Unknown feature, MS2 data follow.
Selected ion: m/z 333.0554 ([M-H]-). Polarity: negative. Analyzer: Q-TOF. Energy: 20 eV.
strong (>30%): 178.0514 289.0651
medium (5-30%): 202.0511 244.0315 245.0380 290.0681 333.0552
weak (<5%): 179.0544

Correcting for [M-H]-, the parent compound comes out at 333.0554 + 1.0073 = 334.0627 Da.
102 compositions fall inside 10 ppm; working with C15H14N2O5S (+1.0 ppm; RDBE 10).
Here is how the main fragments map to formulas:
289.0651 C14H13N2O3S-, loss of carbon dioxide (CO2)
178.0514 C9H8NO3-, loss of C6H5NO2S
Observed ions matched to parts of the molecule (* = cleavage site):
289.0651 *c1csc(CCNC(=O)c2cccc3c2OCCO3)n1
178.0514 *NC(=O)c1cccc2c1OCCO2
The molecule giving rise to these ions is O=C(O)c1csc(CCNC(=O)c2cccc3c2OCCO3)n1 (C15H14N2O5S).
